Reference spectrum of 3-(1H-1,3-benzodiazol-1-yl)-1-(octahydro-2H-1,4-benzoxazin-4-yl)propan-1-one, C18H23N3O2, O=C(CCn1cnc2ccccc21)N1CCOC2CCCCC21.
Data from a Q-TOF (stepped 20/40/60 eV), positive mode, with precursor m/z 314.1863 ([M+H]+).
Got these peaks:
| Product m/z | rel_int | ion |
| ----- | ----- | ----- |
| 314.1871 | 100 | C18H24N3O2+ |
| 196.1337 | 77 | C11H18NO2+ |
| 98.0602 | 28 | C5H8NO+ |
| 70.0289 | 12 | C3H4NO+ |
| 81.0699 | 9 | C6H9+ |
| 116.0710 | 5 | C5H10NO2+ |
| 79.0544 | 4 | C6H7+ |
Ion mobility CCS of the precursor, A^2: 178.6
